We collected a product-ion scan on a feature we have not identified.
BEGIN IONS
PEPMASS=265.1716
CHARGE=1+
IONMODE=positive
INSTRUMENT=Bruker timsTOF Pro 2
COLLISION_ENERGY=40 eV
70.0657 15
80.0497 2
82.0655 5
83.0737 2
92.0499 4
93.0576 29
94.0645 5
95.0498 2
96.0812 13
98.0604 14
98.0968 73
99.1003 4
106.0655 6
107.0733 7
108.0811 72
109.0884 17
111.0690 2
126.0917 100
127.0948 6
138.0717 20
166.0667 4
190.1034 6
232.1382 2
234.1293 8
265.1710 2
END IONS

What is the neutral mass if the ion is [M+H]+? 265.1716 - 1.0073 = 264.1643 Da.
At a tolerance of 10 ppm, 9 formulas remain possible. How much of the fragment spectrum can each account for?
C15H21FN2O +2.0 ppm, 96%
C18H20N2 +6.3 ppm, 60%
C10H24N4O2S +8.8 ppm, 63%
Assigning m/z 232.1382 as C14H17FN2+ works for C15H21FN2O; the same peak has no subformula in C10H24N4O2S.
The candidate C15H21FN2O wins on explained fragment intensity; error +2.0 ppm, RDBE 6.
Assigned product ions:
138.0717 C8H9FN+, loss of C7H13NO
126.0917 C7H12NO+, loss of C8H10FN
108.0811 C7H10N+, loss of C8H12FNO
98.0968 C6H12N+, loss of C9H10FNO
98.0604 C5H8NO+, loss of C10H14FN
93.0576 C6H7N+, loss of C9H15FNO
70.0657 C4H8N+, loss of C11H14FNO
Structure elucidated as CCc1cc(NC(=O)C2CCN(C)CC2)ccc1F; its formula is C15H21FN2O.
